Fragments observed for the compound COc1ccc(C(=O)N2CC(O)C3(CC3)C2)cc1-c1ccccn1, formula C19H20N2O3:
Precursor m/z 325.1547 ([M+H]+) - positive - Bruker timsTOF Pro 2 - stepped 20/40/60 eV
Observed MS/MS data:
141.0581 = 68;
142.0653 = 38;
154.0660 = 44;
156.0813 = 33;
168.0466 = 64;
169.0532 = 588;
184.0765 = 207;
198.0572 = 79;
212.0716 = 999;
307.1454 = 77;
325.1553 = 669
CCS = 185.2
